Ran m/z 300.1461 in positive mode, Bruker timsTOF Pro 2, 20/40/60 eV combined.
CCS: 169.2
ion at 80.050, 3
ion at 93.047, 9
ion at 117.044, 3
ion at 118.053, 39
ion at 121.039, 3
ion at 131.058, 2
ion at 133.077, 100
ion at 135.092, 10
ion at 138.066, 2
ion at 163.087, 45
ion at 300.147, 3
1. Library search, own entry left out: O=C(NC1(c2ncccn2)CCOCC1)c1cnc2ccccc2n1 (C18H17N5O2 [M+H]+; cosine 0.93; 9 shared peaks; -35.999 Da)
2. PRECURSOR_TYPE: [M+H]+
3. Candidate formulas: C15H17N5O2 (+2.0 ppm), C10H23FN3O4P (-7.3 ppm), C8H22N5O5P (+9.9 ppm); 25 CHNOPSFCl formulas within 10 ppm
4. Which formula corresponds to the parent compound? C15H17N5O2
5. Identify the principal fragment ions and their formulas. 163.087 C9H11N2O+, 135.092 C8H11N2+, 133.077 C8H9N2+, 118.053 C7H6N2+, 93.047 C5H5N2+
6. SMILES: Cc1cnc(C(=O)NC2(c3ncccn3)CCOCC2)cn1
